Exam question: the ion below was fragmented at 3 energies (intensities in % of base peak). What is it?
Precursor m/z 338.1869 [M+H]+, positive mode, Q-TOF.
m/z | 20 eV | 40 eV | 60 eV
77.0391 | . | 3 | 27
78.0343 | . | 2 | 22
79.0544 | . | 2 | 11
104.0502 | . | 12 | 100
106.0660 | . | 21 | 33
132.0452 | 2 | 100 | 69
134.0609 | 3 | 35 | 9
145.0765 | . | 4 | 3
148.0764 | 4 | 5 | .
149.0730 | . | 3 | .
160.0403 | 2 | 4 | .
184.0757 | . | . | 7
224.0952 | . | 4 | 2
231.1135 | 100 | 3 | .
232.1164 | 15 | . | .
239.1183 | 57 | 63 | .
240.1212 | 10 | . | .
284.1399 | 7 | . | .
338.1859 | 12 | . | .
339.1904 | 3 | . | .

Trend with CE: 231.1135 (C13H15N2O2+) dominant early, 104.0502 (C7H6N+) dominant late.
Fragments	239.1183 C15H15N2O+; 231.1135 C13H15N2O2+; 134.0609 C8H8NO+; 132.0452 C8H6NO+; 106.0660 C7H8N+; 104.0502 C7H6N+; 79.0544 C6H7+; 78.0343 C5H4N+
Formula	C20H23N3O2
Smiles	N(C)(C(=O)c1cccc(NCC(=O)NCC2CC2)c1)c1ccccc1
